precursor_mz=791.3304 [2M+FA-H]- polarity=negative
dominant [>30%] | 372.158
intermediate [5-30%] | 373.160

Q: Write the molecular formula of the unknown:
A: C20H19N7O
Q: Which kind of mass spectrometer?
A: Bruker timsTOF Pro 2
Q: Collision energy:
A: 20 eV
Q: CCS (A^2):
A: 279.2
